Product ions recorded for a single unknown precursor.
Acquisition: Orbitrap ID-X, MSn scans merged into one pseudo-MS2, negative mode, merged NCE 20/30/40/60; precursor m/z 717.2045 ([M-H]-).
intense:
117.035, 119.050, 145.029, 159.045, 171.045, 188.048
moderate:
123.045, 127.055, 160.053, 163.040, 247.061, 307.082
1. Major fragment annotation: 188.048 C11H8O3-, 171.045 C11H7O2-, 145.029 C9H5O2-, 119.050 C8H7O-, 117.035 C8H5O-
2. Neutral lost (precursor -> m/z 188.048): C23H29O14
3. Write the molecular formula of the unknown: C34H38O17
4. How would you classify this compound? Organic oxygen compounds / Organooxygen compounds
5. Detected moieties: ester; phenol; alcohol; methoxy; glycoside; benzene ring
6. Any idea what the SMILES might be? COc1cc(-c2c(C)cc(OC3OC(CO)C(O)C(O)C3O)cc2OC2OC(CO)C(O)C(O)C2OC(=O)C=Cc2ccc(O)cc2)oc(=O)c1
7. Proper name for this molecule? Aloenin B
8. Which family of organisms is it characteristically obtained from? Asphodelaceae
